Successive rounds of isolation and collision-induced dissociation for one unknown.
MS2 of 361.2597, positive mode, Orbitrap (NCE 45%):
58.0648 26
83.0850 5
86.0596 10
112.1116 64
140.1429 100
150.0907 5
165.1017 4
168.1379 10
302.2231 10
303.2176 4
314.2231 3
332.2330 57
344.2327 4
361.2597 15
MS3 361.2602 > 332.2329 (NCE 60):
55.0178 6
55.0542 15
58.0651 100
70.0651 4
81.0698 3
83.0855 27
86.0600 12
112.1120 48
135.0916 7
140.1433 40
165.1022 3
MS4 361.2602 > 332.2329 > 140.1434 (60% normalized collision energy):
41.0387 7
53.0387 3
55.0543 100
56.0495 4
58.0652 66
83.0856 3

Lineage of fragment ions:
C20H33N4O2+ -(CH3N)-> C19H30N3O2+ -(C10H12N2O2)-> C9H18N+
ADDUCT	[M+H]+
FORMULA	C20H32N4O2
SMILES	CC(C(=O)N(C)C1CCCCC1)n1cnc2c1CCNC21CCOCC1
